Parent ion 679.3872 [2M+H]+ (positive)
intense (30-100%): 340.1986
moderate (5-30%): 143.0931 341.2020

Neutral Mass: 339.1907
Formula: C15H25N5O4
Smiles: C(C)(NC(=O)NCc1nc(N(C)C)no1)C1CC(C(=O)O)C1(C)C
Instrument: Bruker timsTOF Pro 2
Collision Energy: 20 eV
Ccs: 251.6
